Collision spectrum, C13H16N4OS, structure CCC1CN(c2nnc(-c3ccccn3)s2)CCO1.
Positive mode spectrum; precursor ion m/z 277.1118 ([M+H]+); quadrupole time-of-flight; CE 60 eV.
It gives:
76.0192=0.03 77.0272=0.22 78.0353=0.80 80.0504=0.08 86.0070=0.22 104.0378=1.00 105.0455=0.78 122.0067=0.14 124.0224=0.03 136.0222=0.05 137.0171=0.04 162.0134=0.15 179.0396=0.03 190.0444=0.04 191.0405=0.06 203.0391=0.03 205.0546=0.04 217.0552=0.03
CCS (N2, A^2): 162.2
